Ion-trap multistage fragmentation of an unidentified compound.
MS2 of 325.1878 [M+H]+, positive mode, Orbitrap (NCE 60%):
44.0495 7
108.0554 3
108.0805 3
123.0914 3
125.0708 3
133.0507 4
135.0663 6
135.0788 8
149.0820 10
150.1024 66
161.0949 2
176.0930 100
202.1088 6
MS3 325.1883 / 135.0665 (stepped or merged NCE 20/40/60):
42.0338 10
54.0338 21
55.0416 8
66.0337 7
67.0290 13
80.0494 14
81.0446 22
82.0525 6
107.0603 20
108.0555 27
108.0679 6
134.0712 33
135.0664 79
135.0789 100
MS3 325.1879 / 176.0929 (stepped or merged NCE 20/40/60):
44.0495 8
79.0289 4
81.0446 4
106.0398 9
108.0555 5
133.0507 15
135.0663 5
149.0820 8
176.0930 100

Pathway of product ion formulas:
C16H21N8+, minus C10H14N4 gives C6H7N4+
C16H21N8+, minus C8H11N3 gives C8H10N5+
Anyone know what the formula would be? C16H20N8. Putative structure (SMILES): CCc1cnc(N2CCN(c3ncnc4c3ncn4C)CC2)nc1.
